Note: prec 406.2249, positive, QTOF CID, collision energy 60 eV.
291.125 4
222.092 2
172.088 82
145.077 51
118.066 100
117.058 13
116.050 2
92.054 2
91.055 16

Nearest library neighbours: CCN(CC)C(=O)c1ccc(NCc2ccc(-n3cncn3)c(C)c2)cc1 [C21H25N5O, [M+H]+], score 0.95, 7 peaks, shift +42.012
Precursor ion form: [M+H]+
What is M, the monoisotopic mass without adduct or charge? 405.2165
Write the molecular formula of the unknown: C23H27N5O2
Main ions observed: 172.088 C10H10N3+; 145.077 C9H9N2+; 118.066 C8H8N+
Identify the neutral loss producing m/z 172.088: C13H18N2O2
Which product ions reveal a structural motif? 91.055 = benzyl/tropylium
Can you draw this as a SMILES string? Cc1cc(CNc2ccc(C(=O)N3CC(C)OC(C)C3)cc2)ccc1-n1cncn1
What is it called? 4-(2,6-dimethylmorpholine-4-carbonyl)-N-{[3-methyl-4-(1H-1,2,4-triazol-1-yl)phenyl]methyl}aniline
